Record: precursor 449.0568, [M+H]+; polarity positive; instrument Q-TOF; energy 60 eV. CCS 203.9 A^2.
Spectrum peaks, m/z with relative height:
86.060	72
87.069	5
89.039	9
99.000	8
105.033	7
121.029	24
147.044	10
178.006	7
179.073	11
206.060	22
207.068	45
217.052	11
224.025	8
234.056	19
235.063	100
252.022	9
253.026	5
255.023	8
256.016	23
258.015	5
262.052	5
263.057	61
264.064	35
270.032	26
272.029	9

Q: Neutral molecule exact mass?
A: 448.0496
Q: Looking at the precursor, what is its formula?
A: C20H18ClN2O6S+
Q: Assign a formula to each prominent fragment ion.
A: 270.032 C15H9ClNO2+, 252.022 C15H7ClNO+, 147.044 C9H7O2+, 87.069 C4H9NO+, 86.060 C4H8NO+
Q: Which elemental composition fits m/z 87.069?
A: C4H9NO+
Q: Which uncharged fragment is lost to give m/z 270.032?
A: C5H9NO4S
Q: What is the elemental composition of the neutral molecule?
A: C20H17ClN2O6S
Q: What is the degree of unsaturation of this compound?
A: 13
Q: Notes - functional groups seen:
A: amide; sulfonamide; benzene ring; morpholine; aryl chloride
Q: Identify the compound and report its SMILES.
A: O=C(Nc1cc(S(=O)(=O)N2CCOCC2)ccc1Cl)c1cc(=O)c2ccccc2o1
